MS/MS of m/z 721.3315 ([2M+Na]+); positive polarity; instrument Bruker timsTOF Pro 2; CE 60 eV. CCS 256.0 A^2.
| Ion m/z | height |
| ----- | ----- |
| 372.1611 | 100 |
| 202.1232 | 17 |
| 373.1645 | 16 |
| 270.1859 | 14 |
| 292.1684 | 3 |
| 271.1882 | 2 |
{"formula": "C19H27NO3S", "fragments": "372.1611 C19H27NNaO3S+", "groups": "amide; sulfone; benzene ring", "smiles": "CCCC1c2ccccc2CCN1C(=O)CC1(CS(C)(=O)=O)CC1"}
